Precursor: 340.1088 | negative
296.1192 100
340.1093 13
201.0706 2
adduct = [M-H]-
candidate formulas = C13H19N5O4S (+0.9 ppm), C16H16ClN7 (+1.5 ppm), C15H21Cl2N5 (-3.9 ppm), C12H22Cl2FN5O (-7.2 ppm); 63 CHNOPSFCl formulas within 10 ppm
formula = C13H19N5O4S
fragments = 296.1192 C12H18N5O2S-
neutral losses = CO2 (carbon dioxide) to 296.1192
smiles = Cc1nn(C(C)C)c(C)c1S(=O)(=O)Nc1cnn(C)c1C(=O)O
instrument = Bruker timsTOF Pro 2
collision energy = 20 eV
ccs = 169.4
